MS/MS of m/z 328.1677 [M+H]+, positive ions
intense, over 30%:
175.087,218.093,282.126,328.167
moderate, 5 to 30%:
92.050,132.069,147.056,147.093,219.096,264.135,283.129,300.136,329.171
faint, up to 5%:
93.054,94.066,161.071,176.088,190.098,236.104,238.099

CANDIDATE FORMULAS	C15H28ClF2NS (+1.6 ppm), C15H22FN3O4 (+3.0 ppm), C18H21N3O3 (+6.5 ppm); 36 CHNOPSFCl formulas within 10 ppm
FORMULA	C15H22FN3O4
NEUTRAL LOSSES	C2H4 (ethylene) to 300.136, C2H6O (ethanol) to 282.126
SMILES	CCOC(=O)c1[nH]c(C2CCN(C(=O)OCCF)CC2)nc1C
NAME	2-fluoroethyl 4-[5-(ethoxycarbonyl)-4-methyl-1H-imidazol-2-yl]piperidine-1-carboxylate
INSTRUMENT	Bruker timsTOF Pro 2
COLLISION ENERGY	20/40/60 eV combined
CCS	173.8
